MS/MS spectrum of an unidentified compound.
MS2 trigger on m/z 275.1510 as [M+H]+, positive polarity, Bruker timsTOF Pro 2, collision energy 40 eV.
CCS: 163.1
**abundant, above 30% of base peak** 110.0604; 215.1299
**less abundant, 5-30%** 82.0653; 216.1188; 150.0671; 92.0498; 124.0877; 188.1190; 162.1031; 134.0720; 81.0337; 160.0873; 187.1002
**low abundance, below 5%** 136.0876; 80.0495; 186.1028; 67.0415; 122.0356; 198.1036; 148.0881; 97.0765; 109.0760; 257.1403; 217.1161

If [M+H]+ is correct, the neutral compound is 275.1510 - 1.0073 = 274.1437 Da.
13 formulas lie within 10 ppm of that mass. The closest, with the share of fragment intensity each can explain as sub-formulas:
C14H18N4O2 +2.7 ppm, 93%
C12H23N2O3P -3.3 ppm, 93%
C13H23ClN2O2 -3.9 ppm, 89%
Tie-break: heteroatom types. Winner C14H18N4O2 (+2.7 ppm, RDBE 8); runner-up C12H23N2O3P needs more element kinds.
Key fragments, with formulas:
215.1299 C12H15N4+, loss of C2H4O2
150.0671 C7H8N3O+, loss of C7H11NO
110.0604 C6H8NO+, loss of C8H11N3O
92.0498 C6H6N+, loss of C8H13N3O2
82.0653 C5H8N+, loss of C9H11N3O2
Q: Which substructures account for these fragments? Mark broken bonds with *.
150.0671 *C(=O)Nc1cc2n(n1)CCC2
82.0653 *N1CC2CC2(*)C1
Pretty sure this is CC(=O)N1CC2CC2(C(=O)Nc2cc3n(n2)CCC3)C1 - formula checks out as C14H18N4O2.
